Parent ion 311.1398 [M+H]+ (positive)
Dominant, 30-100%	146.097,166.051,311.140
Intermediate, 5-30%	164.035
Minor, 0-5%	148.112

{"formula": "C18H18N2O3", "smiles": "Cc1ncc(C(=O)O)cc1C(=O)N1Cc2ccccc2C(C)C1", "instrument": "Bruker timsTOF Pro 2", "collision_energy": "20 eV", "ccs": "177.6"}
